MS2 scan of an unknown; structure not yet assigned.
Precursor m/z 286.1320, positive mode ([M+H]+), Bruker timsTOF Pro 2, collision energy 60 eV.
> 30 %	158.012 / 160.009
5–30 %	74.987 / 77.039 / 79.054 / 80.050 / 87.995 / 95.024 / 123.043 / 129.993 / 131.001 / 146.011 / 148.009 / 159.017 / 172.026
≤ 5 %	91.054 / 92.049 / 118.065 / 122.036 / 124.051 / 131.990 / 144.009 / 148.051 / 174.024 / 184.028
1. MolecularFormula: C13H20ClN3O2
2. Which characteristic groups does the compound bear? aryl chloride
3. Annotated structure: CCCOC1CCCN(c2cn[nH]c(=O)c2Cl)CC1
4. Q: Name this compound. 4-chloro-5-(4-propoxyazepan-1-yl)-2,3-dihydropyridazin-3-one
